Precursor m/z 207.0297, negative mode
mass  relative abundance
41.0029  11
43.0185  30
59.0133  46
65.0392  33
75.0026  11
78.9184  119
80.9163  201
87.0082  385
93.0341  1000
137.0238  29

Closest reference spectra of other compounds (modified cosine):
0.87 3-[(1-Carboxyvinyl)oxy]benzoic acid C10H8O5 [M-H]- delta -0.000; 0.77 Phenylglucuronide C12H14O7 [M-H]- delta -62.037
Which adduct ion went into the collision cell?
[M-H]-
Proposed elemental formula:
C10H8O5
Formula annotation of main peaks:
93.0341 C6H5O-, 87.0082 C3H3O3-, 65.0392 C5H5-, 59.0133 C2H3O2-, 43.0185 C2H3O-
Which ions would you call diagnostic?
59.0133 = acetate or sugar cross-ring ion
Translate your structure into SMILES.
CC(=O)C(=O)Oc1ccccc1C(=O)O
Instrument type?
Orbitrap ID-X
Which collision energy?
NCE 60
